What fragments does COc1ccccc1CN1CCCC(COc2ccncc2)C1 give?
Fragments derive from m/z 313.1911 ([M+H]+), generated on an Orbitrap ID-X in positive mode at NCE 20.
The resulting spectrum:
98.096	9
121.065	84
216.102	34
218.154	7
313.191	100
